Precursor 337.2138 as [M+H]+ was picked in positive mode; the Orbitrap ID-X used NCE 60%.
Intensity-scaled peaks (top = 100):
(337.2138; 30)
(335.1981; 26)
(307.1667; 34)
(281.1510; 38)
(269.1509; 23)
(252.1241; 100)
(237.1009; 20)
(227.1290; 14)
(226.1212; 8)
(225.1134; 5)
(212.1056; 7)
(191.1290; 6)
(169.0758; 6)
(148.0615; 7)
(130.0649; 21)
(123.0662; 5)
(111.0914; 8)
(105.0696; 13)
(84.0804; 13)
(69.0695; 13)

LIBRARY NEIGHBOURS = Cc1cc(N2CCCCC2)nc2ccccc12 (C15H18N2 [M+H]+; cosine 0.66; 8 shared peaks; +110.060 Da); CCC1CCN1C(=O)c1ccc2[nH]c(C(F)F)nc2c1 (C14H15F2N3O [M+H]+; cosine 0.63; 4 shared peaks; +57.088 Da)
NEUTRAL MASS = 336.2062
FORMULA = C19H24N6
FRAGMENTS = 307.1667 C17H19N6+; 281.1510 C15H17N6+; 252.1241 C14H14N5+
SMILES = Cc1ccc(Nc2nc(N3CCCCC3)nc3c2cnn3C)c(C)c1
